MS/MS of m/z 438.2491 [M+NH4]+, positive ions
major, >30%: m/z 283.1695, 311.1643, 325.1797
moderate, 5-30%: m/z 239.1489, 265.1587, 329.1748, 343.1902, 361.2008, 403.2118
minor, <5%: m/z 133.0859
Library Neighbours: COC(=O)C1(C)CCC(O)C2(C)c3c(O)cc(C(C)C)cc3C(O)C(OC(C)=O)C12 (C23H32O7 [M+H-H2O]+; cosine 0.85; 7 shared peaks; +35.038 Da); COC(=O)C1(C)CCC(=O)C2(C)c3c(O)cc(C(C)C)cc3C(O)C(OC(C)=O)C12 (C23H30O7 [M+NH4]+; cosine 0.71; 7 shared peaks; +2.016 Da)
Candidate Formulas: C23H32O7 (+1.1 ppm), C22H30F2N4S (-1.5 ppm), C21H34F2O4S (+1.6 ppm), C15H35F2N4O3PS (+4.1 ppm), C19H37ClF3O2P (-4.5 ppm); 55 CHNOPSFCl formulas within 5 ppm
Formula: C23H32O7
Class: Lipids and lipid-like molecules > Prenol lipids > Diterpenoids
Groups: ester, phenol, alcohol, methoxy, benzene ring
Smiles: COC(=O)C1(C)CCC(O)C2(C)c3cc(O)c(C(C)C)cc3C(O)C(OC(C)=O)C12
Instrument: Orbitrap ID-X
Collision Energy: 20% (normalized)
